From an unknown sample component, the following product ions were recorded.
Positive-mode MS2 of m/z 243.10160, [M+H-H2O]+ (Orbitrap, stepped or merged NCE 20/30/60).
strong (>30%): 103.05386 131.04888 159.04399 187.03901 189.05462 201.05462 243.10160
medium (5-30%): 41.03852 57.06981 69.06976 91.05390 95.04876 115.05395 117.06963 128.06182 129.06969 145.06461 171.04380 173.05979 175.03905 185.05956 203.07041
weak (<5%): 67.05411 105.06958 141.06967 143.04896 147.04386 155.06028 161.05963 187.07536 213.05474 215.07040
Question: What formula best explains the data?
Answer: C15H16O4
Question: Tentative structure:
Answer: COc1ccc2ccc(=O)oc2c1CC=C(C)CO
Question: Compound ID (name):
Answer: Micromarin F
Question: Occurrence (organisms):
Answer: Micromelum minutum
